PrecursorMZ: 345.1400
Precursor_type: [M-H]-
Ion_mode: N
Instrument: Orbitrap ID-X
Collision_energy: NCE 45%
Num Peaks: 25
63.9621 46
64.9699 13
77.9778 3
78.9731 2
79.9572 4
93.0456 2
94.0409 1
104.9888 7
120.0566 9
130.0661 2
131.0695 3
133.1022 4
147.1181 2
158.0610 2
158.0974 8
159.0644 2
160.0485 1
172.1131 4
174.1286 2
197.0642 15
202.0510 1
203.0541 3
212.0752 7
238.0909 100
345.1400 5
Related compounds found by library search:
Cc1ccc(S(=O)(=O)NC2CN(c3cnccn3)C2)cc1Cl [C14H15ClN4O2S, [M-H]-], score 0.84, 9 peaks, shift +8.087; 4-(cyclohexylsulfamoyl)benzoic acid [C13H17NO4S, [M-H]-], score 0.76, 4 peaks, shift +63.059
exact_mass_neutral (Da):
346.1463
Which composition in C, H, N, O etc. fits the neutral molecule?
C17H22N4O2S
Fragment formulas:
238.0909 C12H16NO2S-; 197.0642 C10H13O2S-; 120.0566 C6H6N3-; 64.9699 HO2S-; 63.9621 O2S-
Functional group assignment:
sulfonamide; benzene ring
Can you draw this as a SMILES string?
c1(C)c(C)cc(C)c(C)c1S(=O)(=O)NC1CN(c2cnccn2)C1
Name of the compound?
2,3,5,6-tetramethyl-N-[1-(pyrazin-2-yl)azetidin-3-yl]benzene-1-sulfonamide
